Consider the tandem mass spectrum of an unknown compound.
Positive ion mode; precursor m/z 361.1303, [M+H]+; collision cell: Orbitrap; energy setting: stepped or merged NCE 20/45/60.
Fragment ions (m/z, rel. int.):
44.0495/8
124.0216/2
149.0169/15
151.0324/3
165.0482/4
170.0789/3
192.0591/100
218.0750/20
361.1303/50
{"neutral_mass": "360.1232", "precursor_ion": "C15H20F3N4OS+", "fragments": "218.0750 C11H12N3S+, 192.0591 C9H10N3S+, 149.0169 C7H5N2S+, 44.0495 C2H6N+", "formula": "C15H19F3N4OS", "rdbe": "7", "groups": "alcohol; tertiary amine; aniline nitrogen; piperazine; thiophene; pyrimidine; trifluoromethyl", "smiles": "Cc1cc2c(N3CCN(CC(C)(O)C(F)(F)F)CC3)ncnc2s1"}
